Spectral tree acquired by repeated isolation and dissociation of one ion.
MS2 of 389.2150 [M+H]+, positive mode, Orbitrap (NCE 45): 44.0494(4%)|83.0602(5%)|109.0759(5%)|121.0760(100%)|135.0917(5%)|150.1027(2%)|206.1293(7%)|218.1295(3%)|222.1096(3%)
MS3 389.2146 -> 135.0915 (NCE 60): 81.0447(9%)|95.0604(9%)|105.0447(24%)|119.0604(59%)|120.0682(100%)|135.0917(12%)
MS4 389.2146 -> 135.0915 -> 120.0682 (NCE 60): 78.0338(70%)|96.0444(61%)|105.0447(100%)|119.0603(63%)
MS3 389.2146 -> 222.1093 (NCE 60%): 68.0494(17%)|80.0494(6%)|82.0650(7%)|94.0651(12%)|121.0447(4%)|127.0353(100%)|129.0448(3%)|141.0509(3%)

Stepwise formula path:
C21H27F2N4O+ -(C13H16F2N2O)-> C8H11N2+ -(CH3)-> C7H8N2+
C21H27F2N4O+ -(C8H13N3O)-> C13H14F2N+
Suggest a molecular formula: C21H26F2N4O. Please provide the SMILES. Cn1ccnc1C1CN(CCCc2c(F)cccc2F)CC1NC(=O)C1CC1.
